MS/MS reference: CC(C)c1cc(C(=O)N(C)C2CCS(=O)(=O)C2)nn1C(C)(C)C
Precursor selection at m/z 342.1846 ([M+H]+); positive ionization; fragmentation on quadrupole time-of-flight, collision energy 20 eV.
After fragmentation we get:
mz,intensity,formula
137.071,61,C7H9N2O+
193.134,10,C11H17N2O+
286.123,100,C12H20N3O3S+
288.120,7,
342.185,10,C16H28N3O3S+
